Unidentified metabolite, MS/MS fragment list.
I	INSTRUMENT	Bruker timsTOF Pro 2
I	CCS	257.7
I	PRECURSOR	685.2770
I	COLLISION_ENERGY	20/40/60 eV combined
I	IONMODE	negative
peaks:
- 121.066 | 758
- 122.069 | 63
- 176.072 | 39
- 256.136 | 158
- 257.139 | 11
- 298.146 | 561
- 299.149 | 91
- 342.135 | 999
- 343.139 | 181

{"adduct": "[2M-H]-", "neutral_mass": "343.1420", "precursor_ion": "C38H41N2O10-", "fragments": "342.135 C19H20NO5-, 298.146 C18H20NO3-, 256.136 C16H18NO2-, 176.072 C10H10NO2-, 121.066 C8H9O-", "formula": "C19H21NO5", "rdbe": "10", "groups": "carboxylic acid, amide, benzene ring, piperidine, furan", "smiles": "Cc1cccc(C)c1OC1CCN(C(=O)c2ccc(C(=O)O)o2)CC1"}
